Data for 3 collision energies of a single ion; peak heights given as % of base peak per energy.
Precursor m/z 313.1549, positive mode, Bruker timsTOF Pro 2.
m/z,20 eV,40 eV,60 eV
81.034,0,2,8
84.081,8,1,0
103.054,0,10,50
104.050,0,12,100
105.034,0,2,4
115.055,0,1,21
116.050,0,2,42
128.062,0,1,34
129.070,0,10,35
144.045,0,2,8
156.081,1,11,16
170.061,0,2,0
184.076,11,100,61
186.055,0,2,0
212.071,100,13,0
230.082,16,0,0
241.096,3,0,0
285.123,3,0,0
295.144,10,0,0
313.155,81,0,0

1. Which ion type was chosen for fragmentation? [M+H]+
2. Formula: C18H20N2O3
3. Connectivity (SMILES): O=C(c1nc(-c2ccccc2)oc1C1CC1)N1CCC(O)CC1
